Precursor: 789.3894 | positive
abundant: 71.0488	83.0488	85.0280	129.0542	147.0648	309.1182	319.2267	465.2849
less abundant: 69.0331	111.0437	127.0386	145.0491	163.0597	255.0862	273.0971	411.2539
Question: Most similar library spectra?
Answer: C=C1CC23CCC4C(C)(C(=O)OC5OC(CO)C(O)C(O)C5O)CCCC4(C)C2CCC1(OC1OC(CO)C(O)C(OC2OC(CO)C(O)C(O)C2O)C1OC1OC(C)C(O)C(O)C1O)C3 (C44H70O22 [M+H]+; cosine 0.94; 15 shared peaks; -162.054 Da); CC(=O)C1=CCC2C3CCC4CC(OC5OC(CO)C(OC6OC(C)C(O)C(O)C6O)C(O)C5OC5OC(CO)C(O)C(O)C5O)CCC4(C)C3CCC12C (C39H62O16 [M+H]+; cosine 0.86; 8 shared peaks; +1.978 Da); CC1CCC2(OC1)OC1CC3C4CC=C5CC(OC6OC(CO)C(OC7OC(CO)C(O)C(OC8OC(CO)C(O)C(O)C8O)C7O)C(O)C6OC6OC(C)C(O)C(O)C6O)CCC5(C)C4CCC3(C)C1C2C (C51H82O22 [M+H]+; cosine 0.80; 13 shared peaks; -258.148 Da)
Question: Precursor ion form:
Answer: [M+H]+
Question: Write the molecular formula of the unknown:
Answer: C38H60O17
Question: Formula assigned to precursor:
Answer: C38H61O17+
Question: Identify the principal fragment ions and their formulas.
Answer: 147.0648 C6H11O4+, 129.0542 C6H9O3+, 85.0280 C4H5O2+
Question: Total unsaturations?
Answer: 9
Question: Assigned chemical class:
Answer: Lipids and lipid-like molecules > Prenol lipids
Question: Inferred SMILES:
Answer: C1(O)C(O)C(CO)OC(OC23CCC4C(CCC5C(C)(C(=O)OC6OC(CO)C(O)C(O)C6O)CCCC45C)(CC2=C)C3)C1OC1OC(C)C(O)C(O)C1O
Question: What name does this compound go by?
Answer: Dulcoside A
Question: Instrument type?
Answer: Orbitrap ID-X
Question: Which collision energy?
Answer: NCE 20/30/60 merged
